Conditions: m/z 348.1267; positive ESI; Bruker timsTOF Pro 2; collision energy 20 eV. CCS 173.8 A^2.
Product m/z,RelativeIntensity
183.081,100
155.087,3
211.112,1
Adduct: [M+H]+
Formula: C18H21NO4S
Fragments: 183.081 C13H11O+
Smiles: CC(C(=O)N(C)C)S(=O)(=O)Cc1ccccc1Oc1ccccc1
